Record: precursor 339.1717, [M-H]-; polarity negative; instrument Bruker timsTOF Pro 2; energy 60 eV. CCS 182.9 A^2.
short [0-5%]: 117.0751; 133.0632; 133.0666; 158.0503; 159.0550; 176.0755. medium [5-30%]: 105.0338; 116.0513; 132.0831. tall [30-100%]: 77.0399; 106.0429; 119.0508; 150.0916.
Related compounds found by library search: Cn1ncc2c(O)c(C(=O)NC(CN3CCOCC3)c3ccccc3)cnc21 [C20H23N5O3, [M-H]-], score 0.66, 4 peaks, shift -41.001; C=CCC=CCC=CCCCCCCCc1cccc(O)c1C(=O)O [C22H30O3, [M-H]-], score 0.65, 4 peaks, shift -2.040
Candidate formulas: C20H24N2O3 (+0.8 ppm), C15H25ClN6O (+3.3 ppm), C19H29ClO3 (-4.5 ppm), C20H27ClF2 (+6.0 ppm); 42 CHNOPSFCl formulas within 10 ppm
Provide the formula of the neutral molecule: C20H24N2O3
Which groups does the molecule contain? phenol, urea, benzene ring
Which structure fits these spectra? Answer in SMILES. O=C(NCCCc1ccc(O)cc1)NC1CCOC1c1ccccc1
What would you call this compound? 1-[3-(4-hydroxyphenyl)propyl]-3-(2-phenyloxolan-3-yl)urea
